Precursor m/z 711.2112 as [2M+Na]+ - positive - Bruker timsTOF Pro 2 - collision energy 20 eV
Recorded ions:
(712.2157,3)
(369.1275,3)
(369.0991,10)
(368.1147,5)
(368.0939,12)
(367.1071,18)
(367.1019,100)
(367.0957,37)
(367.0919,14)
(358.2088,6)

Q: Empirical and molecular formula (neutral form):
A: C17H17FN4OS
Q: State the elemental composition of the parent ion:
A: C34H34F2N8NaO2S2+
